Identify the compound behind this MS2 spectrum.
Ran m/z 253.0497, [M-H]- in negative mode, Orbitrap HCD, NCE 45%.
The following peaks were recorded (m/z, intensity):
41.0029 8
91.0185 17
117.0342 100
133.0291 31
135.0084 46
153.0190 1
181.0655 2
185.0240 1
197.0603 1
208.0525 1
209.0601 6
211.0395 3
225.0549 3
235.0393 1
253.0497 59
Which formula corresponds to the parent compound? C15H10O4. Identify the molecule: 4',5-Dihydroxyflavone. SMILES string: O=c1cc(-c2ccc(O)cc2)oc2cccc(O)c12.
